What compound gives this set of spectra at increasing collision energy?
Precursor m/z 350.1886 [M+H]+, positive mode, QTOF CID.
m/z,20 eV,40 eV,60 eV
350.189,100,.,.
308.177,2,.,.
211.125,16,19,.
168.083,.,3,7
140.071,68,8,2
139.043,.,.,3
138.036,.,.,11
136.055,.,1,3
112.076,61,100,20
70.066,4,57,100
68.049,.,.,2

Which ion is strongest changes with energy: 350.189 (C18H25FN3O3+) at the low end, 70.066 (C4H8N+) at the high end.
What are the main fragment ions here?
211.125 C11H16FN2O+; 140.071 C7H10NO2+; 138.036 C7H5FNO+; 112.076 C6H10NO+; 70.066 C4H8N+
Which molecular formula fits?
C18H24FN3O3
Structure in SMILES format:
COc1cc(F)ccc1N1CCN(C(=O)C2CCCN2C(C)=O)CC1
Common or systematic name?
1-{2-[4-(4-fluoro-2-methoxyphenyl)piperazine-1-carbonyl]pyrrolidin-1-yl}ethan-1-one
